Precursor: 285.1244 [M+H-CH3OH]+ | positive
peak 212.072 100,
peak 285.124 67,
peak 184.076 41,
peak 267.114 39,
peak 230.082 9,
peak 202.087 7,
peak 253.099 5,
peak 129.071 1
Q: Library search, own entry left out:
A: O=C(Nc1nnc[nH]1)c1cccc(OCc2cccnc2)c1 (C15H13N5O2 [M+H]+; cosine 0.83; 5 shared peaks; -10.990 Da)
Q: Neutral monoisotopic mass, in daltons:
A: 316.1423
Q: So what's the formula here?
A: C17H20N2O4
Q: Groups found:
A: amide; methoxy; benzene ring; pyridine
Q: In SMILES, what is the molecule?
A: COC(CNC(=O)c1ccc(Oc2cccc(C)c2)cn1)OC
Q: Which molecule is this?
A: N-(2,2-dimethoxyethyl)-5-(3-methylphenoxy)pyridine-2-carboxamide
Q: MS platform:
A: Bruker timsTOF Pro 2
Q: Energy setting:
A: 20 eV
Q: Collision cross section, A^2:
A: 169.1
